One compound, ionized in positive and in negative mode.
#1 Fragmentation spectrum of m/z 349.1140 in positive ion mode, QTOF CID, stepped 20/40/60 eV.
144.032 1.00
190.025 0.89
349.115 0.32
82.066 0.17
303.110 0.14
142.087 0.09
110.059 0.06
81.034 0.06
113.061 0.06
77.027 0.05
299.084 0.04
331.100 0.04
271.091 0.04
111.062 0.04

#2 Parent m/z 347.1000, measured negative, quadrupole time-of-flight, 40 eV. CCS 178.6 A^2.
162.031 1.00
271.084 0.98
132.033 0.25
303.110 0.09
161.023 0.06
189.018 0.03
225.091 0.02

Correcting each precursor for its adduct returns 348.1067 from 349.1140 as [M+H]+, 348.1073 from 347.1000 as [M-H]-.
FORMULA: C15H16N4O6
FRAGMENTS: from the [M-H]- precursor, 303.110 C14H15N4O4-; 271.084 C13H11N4O3-; 162.031 C7H4N3O2-; 132.033 C7H4N2O-
SMILES: COCC1(C(=O)O)CCN(C(=O)c2n[nH]c3ccc([N+](=O)[O-])cc23)C1
